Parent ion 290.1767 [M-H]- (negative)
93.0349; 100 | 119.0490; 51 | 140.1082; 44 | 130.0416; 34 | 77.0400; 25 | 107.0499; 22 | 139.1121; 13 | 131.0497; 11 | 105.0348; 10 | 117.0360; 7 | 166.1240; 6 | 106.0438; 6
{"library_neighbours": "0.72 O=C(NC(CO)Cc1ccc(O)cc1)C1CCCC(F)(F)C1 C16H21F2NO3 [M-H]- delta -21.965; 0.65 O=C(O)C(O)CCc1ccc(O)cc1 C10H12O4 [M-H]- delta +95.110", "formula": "C17H25NO3", "precursor_ion": "C17H24NO3-", "fragments": "140.1082 C8H14NO-; 119.0490 C8H7O-; 93.0349 C6H5O-", "smiles": "O=C(NC(CO)Cc1ccc(O)cc1)C1CCCCCC1", "instrument": "Bruker timsTOF Pro 2", "collision_energy": "60 eV", "ccs": "173.7"}
